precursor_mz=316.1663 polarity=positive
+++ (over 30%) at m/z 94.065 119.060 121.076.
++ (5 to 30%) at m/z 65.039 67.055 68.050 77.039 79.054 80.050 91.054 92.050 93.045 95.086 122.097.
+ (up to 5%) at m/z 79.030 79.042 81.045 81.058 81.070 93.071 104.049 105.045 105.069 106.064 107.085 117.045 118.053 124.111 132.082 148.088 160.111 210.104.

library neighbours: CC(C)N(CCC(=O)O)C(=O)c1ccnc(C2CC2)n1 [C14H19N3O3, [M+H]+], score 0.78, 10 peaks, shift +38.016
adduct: [M+H]+
candidate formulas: C17H21N3O3 (+2.3 ppm), C16H26ClNO3 (-3.5 ppm), C14H25N3O3S (-8.4 ppm); 34 CHNOPSFCl formulas within 10 ppm
formula: C17H21N3O3
rdbe: 9
smiles: O=C(c1ccnc(C2CC2)n1)N1CC2CCCCC2(C(=O)O)C1
name: rac-(3aR,7aR)-2-(2-cyclopropylpyrimidine-4-carbonyl)-octahydro-1H-isoindole-3a-carboxylic acid
instrument: Bruker timsTOF Pro 2
collision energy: 60 eV
ccs: 179.4
